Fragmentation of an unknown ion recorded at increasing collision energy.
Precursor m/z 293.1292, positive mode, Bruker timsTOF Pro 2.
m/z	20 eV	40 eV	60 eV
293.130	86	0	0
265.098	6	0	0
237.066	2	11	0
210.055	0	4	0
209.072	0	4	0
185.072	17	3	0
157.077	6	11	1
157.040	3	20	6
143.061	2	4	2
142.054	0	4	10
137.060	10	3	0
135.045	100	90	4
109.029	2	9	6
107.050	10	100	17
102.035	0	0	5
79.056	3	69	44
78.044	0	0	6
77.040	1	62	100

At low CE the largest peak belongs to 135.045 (C8H7O2+); by high CE, 77.040 (C6H5+) is largest.
- Adduct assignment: [M+H]+
- What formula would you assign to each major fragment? 237.066 C14H9N2O2+; 185.072 C11H9N2O+; 157.077 C10H9N2+; 157.040 C9H5N2O+; 137.060 C8H9O2+; 135.045 C8H7O2+; 107.050 C7H7O+; 79.056 C6H7+
- Molecular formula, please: C18H16N2O2
- SMILES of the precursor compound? N#Cc1cccc2c1CCCN2C(=O)c1ccoc1C1CC1
